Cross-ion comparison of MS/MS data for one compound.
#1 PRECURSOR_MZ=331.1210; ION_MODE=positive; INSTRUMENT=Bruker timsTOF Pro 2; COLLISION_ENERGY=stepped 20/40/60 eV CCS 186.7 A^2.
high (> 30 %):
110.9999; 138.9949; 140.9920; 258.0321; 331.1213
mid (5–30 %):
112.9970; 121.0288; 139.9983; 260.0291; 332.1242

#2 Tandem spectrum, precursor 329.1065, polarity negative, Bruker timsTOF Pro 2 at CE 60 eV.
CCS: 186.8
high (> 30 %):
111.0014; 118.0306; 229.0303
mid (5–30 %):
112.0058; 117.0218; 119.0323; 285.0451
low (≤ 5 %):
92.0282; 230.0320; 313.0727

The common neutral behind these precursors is 330.1137 from 331.1210 as [M+H]+; 330.1138 from 329.1065 as [M-H]-.
Anyone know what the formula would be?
C18H19ClN2O2
Main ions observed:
from the [M+H]+ precursor, 258.0321 C14H9ClNO2+, 138.9949 C7H4ClO+, 110.9999 C6H4Cl+
Compound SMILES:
N(C(=O)c1ccc(Cl)cc1)c1ccc(C(=O)N(CC)CC)cc1
